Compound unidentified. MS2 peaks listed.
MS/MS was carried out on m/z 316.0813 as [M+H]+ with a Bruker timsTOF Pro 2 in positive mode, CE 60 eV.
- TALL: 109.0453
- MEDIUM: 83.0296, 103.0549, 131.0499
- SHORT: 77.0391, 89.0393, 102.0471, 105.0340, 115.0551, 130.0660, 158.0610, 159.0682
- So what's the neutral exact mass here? 315.0729
- Ion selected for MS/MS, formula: C17H15FNO2S+
- Identify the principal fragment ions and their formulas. 109.0453 C7H6F+, 77.0391 C6H5+
- Any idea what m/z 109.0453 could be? C7H6F+
- What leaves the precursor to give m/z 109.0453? C10H9NO2S
- Are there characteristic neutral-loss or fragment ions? 109.0453 = fluorobenzyl, 77.0391 = phenyl
- Neutral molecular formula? C17H14FNO2S
- What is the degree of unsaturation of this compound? 11
- Which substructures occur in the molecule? benzene ring, aryl fluoride
- What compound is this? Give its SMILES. O=S(Cc1cccc(F)c1)Cc1cc(-c2ccccc2)on1
